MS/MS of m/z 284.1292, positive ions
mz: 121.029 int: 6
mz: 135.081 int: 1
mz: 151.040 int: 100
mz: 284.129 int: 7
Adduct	[M+H]+
Formula	C17H17NO3
Precursor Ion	C17H18NO3+
Fragments	151.040 C8H7O3+; 121.029 C7H5O2+
Smiles	O=C(NC1(c2ccccc2)CC1)c1occ2c1CCOC2
Instrument	Bruker timsTOF Pro 2
Collision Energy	20 eV
